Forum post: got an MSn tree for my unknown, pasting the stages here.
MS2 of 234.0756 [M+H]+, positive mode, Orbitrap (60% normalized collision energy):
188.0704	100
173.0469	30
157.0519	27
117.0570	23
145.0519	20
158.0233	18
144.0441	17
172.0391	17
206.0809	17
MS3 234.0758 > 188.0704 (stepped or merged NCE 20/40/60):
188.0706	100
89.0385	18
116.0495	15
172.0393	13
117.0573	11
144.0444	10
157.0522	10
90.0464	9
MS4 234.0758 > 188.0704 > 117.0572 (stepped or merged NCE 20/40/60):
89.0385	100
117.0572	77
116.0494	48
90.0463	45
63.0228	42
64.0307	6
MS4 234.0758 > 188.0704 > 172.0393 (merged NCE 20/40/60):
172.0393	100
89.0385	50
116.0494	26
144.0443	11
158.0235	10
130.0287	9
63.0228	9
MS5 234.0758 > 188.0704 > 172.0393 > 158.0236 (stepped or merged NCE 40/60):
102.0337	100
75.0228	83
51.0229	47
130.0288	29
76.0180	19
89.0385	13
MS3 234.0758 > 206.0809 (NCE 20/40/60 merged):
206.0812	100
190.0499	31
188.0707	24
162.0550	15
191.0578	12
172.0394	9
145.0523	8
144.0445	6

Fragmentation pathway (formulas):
C12H12NO4+ -(CH2O2)-> C11H10NO2+ -(CH4)-> C10H6NO2+ -(CH2)-> C9H4NO2+
C12H12NO4+ -(CO)-> C11H12NO3+
Formula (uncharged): C12H11NO4
Compound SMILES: COc1cc2ccc(C(=O)O)nc2cc1OC
